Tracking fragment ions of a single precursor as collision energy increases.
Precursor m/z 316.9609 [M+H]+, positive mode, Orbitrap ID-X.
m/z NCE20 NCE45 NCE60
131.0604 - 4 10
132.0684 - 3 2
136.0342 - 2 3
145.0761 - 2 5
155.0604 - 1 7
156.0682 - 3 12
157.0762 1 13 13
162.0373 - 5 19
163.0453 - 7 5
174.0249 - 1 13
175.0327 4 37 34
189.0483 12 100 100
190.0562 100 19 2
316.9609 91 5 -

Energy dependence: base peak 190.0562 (C10H10N2S+) at low CE -> 189.0483 (C10H9N2S+) at high CE.
- Annotate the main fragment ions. 190.0562 C10H10N2S+; 189.0483 C10H9N2S+; 175.0327 C9H7N2S+; 174.0249 C9H6N2S+
- Top-ranked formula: C10H9IN2S
- Candidate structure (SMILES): Cc1sc(C)c(-c2ccncn2)c1I
- What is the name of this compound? 4-(4-iodo-2,5-dimethyl-3-thienyl)pyrimidine
